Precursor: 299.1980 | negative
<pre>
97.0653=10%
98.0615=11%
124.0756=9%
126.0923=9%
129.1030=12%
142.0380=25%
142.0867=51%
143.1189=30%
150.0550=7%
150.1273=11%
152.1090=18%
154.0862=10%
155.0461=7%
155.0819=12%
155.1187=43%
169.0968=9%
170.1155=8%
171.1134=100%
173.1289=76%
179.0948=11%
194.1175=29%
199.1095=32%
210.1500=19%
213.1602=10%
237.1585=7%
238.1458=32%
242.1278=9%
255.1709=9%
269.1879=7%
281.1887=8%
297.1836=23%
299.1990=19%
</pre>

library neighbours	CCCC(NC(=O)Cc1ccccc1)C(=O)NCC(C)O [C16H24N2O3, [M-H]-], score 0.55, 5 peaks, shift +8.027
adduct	[M-H]-
formula	C15H28N2O4
fragments	238.1458 C13H20NO3-, 199.1095 C9H15N2O3-, 194.1175 C11H16NO2-, 173.1289 C8H17N2O2-, 171.1134 C8H15N2O2-, 155.1187 C8H15N2O-, 143.1189 C7H15N2O-, 142.0867 C7H12NO2-
rdbe	3
smiles	CC(C)CC(NC(=O)C1OC(C)CC1C)C(=O)NCCO
instrument	Bruker timsTOF Pro 2
collision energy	40 eV
ccs	173.9
